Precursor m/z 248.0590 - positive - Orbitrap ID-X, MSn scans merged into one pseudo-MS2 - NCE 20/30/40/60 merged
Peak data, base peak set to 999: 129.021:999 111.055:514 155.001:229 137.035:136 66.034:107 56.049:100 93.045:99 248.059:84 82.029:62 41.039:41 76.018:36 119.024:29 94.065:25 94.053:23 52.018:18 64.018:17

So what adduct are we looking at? [M+H]+
Deduce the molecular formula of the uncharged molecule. C12H10ClN3O
Functional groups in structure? urea; benzene ring; pyridine; aryl chloride
Connectivity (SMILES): O=C(Nc1ccccc1)Nc1ccnc(Cl)c1
What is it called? Forchlorfenuron
